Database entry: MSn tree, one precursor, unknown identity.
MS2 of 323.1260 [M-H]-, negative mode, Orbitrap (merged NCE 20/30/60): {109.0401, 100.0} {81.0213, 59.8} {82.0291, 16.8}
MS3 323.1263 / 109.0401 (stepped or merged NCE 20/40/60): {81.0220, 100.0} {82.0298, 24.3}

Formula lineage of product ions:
C16H15N6O2-, minus C11H10N4O gives C5H5N2O-
Q: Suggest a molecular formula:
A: C16H16N6O2
Q: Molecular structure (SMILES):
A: Cn1cc(-c2cc(CNC(=O)Cn3ncccc3=O)ccn2)cn1
